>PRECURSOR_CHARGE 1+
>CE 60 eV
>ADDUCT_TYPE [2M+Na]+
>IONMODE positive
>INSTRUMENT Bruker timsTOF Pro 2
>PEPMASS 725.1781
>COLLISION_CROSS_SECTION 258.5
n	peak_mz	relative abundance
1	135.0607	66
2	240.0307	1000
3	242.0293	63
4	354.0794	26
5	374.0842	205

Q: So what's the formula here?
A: C17H18FNO4S
Q: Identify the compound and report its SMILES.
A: COc1cccc(OC)c1S(=O)(=O)NC1CCc2cc(F)ccc21
